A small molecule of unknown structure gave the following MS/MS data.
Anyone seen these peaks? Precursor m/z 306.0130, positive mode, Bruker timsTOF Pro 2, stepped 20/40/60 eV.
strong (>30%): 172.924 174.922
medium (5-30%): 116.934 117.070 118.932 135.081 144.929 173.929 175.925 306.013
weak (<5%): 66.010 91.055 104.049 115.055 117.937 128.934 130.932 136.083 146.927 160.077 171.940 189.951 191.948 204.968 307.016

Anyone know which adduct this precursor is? [M+H]+. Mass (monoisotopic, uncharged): 305.0051. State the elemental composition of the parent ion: C14H13BrNO2+. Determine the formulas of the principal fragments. 172.924 C5H2BrO2+; 144.929 C4H2BrO+; 128.934 C4H2Br+; 117.070 C9H9+; 116.934 C3H2Br+; 115.055 C9H7+. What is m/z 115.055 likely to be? C9H7+. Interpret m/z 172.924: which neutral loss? C9H11N. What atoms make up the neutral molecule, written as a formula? C14H12BrNO2. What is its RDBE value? 9. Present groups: amide; benzene ring; furan; aryl bromide. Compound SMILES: O=C(NC1(c2ccccc2)CC1)c1occc1Br.
